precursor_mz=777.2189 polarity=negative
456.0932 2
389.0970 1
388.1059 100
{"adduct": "[2M-H]-", "formula": "C15H18F3N5O2S", "precursor_ion": "C30H35F6N10O4S2-", "instrument": "Bruker timsTOF Pro 2", "collision_energy": "40 eV", "ccs": "269.0"}
